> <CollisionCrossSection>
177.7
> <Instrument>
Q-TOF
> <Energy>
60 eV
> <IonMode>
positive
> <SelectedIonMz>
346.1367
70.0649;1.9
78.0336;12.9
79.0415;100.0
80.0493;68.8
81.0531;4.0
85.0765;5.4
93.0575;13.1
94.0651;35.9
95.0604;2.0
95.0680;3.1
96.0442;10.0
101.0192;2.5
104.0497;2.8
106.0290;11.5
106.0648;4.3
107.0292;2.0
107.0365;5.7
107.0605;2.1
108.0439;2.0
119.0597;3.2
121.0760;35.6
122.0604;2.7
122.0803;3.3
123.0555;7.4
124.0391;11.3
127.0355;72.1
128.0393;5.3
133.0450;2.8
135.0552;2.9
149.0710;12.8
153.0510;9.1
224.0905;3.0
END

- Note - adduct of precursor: [M+H]+
- What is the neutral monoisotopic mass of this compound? 345.1289
- Calculated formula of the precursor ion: C18H18F2N3O2+
- Candidate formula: C18H17F2N3O2
- Degree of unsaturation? 11
- Structural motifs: amide; benzene ring; pyridine; piperazine; aryl fluoride
- SMILES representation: O=C(Cc1ccc(F)cc1F)N1CCN(C(=O)c2ccncc2)CC1
